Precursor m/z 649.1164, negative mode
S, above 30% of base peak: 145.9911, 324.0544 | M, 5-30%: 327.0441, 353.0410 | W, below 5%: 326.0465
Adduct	[2M-H]-
Formula	C14H15NO6S
Fragments	324.0544 C14H14NO6S-, 145.9911 C4H4NO3S-
Rdbe	8
Smiles	C(=O)(O)CC(NS(=O)(=O)c1ccoc1)c1ccc(OC)cc1
Instrument	Bruker timsTOF Pro 2
Collision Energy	stepped 20/40/60 eV
Ccs	242.3
